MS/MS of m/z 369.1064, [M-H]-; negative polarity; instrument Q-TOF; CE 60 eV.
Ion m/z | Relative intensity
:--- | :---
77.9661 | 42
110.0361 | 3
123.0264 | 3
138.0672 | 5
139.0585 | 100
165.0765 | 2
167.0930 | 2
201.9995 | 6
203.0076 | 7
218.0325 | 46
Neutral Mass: 370.1133
Precursor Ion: C15H21N4O3S2-
Fragments: 218.0325 C8H12NO2S2-, 201.9995 C7H8NO2S2-, 139.0585 C8H11S-, 138.0672 C6H8N3O-, 77.9661 NO2S-
Formula: C15H22N4O3S2
Rdbe: 7
Groups: sulfonamide; piperidine; thiophene
Smiles: CC(C)(C)c1ccc(S(=O)(=O)N2CCC(c3nc(=O)[nH][nH]3)CC2)s1
Name: 5-{1-[(5-tert-butylthiophen-2-yl)sulfonyl]piperidin-4-yl}-2,3-dihydro-1H-1,2,4-triazol-3-one
